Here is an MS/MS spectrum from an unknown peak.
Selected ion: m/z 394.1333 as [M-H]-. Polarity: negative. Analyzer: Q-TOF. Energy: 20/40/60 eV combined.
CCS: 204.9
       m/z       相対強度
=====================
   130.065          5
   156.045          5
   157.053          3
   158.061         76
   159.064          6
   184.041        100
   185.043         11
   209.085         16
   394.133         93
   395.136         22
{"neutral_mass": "395.1401", "precursor_ion": "C22H21ClN3O2-", "fragments": "209.085 C11H14ClN2-, 184.041 C11H6NO2-, 158.061 C10H8NO-, 156.045 C10H6NO-, 130.065 C9H8N-", "formula": "C22H22ClN3O2", "rdbe": "13", "groups": "amide; aniline nitrogen; benzene ring; pyridine; piperidine; aryl chloride", "smiles": "O=C(Cc1cc2ccccc2[nH]c1=O)Nc1cc(Cl)ccc1N1CCCCC1"}
